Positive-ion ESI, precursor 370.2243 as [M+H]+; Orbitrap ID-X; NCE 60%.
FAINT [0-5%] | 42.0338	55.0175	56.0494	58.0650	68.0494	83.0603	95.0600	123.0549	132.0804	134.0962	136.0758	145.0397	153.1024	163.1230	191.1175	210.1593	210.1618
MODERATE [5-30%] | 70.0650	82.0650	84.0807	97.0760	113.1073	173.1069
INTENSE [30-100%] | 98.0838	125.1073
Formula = C20H27N5O2
Groups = amide, tertiary amine, benzene ring, piperazine
Smiles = CC(C(=O)NC1CC1)N1CCN(CCc2nc(-c3ccccc3)no2)CC1
